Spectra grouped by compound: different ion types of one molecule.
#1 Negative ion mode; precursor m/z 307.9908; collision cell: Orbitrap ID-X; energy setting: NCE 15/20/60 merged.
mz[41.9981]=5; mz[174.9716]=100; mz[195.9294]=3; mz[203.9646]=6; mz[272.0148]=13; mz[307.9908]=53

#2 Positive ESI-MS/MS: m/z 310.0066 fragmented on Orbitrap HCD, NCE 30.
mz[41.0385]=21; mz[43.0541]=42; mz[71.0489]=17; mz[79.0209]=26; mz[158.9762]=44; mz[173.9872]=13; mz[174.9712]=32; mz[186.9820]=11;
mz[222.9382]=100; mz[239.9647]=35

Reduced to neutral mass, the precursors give 308.9981 from 307.9908 as [M-H]-, 308.9993 from 310.0066 as [M+H]+.
Formula	C11H13Cl2NO3S
Fragments	from the [M+H]+ precursor, 239.9647 C7H8Cl2NO2S+; 222.9382 C7H5Cl2O2S+; 158.9762 C7H5Cl2+; 43.0541 C3H7+; 41.0385 C3H5+
Smiles	Cc1ccc(Cl)c(S(=O)(=O)NC(=O)C(C)C)c1Cl
